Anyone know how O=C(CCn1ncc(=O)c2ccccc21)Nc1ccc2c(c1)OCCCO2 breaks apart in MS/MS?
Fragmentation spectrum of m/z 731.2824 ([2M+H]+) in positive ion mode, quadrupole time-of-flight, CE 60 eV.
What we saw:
strong (>30%): 159.056 [C9H7N2O+] 201.066 [C11H9N2O2+] 220.097 [C12H14NO3+] 366.145 [C20H20N3O4+]
medium (5-30%): 147.056 [C8H7N2O+] 164.071 [C9H10NO2+]
